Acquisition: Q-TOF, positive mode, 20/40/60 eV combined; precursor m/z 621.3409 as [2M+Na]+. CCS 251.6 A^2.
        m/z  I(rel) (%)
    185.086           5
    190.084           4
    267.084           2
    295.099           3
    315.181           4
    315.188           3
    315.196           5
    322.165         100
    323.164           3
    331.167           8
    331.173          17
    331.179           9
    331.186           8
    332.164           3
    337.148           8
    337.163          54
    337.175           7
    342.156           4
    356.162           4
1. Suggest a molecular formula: C16H21N5O
